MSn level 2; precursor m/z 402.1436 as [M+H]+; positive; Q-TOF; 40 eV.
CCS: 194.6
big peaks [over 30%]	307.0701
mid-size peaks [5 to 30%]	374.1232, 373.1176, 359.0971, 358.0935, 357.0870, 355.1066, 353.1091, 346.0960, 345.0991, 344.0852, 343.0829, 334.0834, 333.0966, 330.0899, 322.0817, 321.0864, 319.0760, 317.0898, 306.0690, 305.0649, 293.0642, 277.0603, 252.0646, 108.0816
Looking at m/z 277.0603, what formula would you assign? C14H8F3N2O+
Provide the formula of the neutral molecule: C21H18F3N3O2
Double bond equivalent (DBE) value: 13
Please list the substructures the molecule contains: amide, benzene ring, pyridine, piperidine, trifluoromethyl
Best-matching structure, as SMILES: Cc1noc2nc(-c3cccc(C(F)(F)F)c3)cc(C(=O)N3CCCC4CC43)c12
What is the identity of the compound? 2-{3-methyl-6-[3-(trifluoromethyl)phenyl]-[1,2]oxazolo[5,4-b]pyridine-4-carbonyl}-2-azabicyclo[4.1.0]heptane
